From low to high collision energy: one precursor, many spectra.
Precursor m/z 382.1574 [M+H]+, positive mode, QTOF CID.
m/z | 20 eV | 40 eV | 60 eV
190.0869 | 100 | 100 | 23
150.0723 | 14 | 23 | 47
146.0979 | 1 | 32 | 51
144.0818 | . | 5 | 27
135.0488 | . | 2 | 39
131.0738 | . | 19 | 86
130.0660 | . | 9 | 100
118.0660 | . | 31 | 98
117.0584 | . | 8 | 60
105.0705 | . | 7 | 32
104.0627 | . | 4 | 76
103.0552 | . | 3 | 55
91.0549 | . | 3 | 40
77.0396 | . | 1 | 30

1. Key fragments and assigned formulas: 150.0723 C9H9FN+, 135.0488 C8H6FN+
2. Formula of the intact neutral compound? C21H20FN3O3
3. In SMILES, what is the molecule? Cc1c(F)ccc2[nH]c(C(=O)NC(C)c3cccc(N4CCOC4=O)c3)cc12
